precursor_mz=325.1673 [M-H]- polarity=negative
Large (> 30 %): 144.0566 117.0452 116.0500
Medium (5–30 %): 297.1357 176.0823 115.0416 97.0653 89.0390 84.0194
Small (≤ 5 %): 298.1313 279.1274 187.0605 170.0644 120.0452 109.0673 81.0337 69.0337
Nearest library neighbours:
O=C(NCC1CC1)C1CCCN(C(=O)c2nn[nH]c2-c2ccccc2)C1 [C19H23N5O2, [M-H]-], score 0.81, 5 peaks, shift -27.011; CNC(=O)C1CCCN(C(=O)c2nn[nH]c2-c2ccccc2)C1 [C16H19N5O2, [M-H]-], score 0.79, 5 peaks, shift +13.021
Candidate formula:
C18H22N4O2
Formula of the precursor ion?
C18H21N4O2-
Which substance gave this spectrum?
4-cyclobutyl-1-(5-phenyl-1H-1,2,3-triazole-4-carbonyl)piperidin-4-ol
Write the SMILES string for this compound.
O=C(c1nn[nH]c1-c1ccccc1)N1CCC(O)(C2CCC2)CC1
MS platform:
Bruker timsTOF Pro 2
Energy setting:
60 eV
Collision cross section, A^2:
184.0
